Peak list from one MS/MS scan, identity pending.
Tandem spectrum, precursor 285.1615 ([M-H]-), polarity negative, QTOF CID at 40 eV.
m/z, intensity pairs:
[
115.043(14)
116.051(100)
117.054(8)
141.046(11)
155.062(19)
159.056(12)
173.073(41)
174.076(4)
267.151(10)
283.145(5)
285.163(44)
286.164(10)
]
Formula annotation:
C17H22N2O2
Any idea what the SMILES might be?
OC(CNC(=O)c1cccc2[nH]ccc12)C1CCCCC1
What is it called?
N-(2-cyclohexyl-2-hydroxyethyl)-1H-indole-4-carboxamide
